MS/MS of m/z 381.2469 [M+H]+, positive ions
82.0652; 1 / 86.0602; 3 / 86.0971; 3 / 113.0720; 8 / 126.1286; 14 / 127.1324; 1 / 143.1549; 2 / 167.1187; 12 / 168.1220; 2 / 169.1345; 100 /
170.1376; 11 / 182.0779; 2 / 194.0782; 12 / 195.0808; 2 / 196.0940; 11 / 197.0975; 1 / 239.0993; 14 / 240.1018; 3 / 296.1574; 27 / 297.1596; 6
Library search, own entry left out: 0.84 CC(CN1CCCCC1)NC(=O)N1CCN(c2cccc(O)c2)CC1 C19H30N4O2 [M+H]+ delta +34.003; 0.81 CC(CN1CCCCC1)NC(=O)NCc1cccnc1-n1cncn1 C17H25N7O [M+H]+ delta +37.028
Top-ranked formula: C20H30F2N4O
Give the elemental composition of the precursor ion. C20H31F2N4O+
Report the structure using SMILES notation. CC(CNC(=O)NCC1CCN(c2ccc(F)c(F)c2)C1)N1CCCCC1
Instrument: Bruker timsTOF Pro 2
Which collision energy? 40 eV
CCS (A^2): 184.8
